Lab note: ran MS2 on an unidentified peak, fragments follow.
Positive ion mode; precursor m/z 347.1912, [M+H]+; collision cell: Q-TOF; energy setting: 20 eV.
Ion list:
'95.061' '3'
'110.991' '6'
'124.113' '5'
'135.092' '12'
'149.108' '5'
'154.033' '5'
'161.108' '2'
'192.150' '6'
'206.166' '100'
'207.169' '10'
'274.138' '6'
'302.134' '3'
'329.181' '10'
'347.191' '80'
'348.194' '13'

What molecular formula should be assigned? C18H26N4OS
Inferred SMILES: CCN1CCCC(CN(C)C(=O)c2cccs2)C1c1cnn(C)c1
